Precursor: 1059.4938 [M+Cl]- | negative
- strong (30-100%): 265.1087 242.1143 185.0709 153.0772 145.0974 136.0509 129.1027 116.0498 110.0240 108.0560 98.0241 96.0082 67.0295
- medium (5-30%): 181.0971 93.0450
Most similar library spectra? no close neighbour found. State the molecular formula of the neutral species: C50H68N14O10. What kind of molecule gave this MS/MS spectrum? Amino acids, peptides, and analogues. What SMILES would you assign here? CCCCC(NC(C)=O)C(=O)NC1CC(=O)NCCCCC(C(=O)O)NC(=O)C(Cc2c[nH]c3ccccc23)NC(=O)C(CCCN=C(N)N)NC(=O)C(Cc2ccccc2)NC(=O)C(Cc2cnc[nH]2)NC1=O. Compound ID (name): Bremelanotide. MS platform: Orbitrap ID-X. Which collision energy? NCE 60.
